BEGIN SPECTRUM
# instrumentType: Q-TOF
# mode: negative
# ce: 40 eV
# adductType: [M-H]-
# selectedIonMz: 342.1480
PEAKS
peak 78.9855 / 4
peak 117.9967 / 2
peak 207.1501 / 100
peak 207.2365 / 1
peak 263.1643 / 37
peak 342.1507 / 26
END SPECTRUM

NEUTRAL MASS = 343.1566
FORMULA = C15H25N3O4S
FRAGMENTS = 263.1643 C14H21N3O2-; 78.9855 CH3O2S-
SMILES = c1(CS(C)(=O)=O)noc(NC(=O)C2CCC(C(C)(C)C)CC2)n1
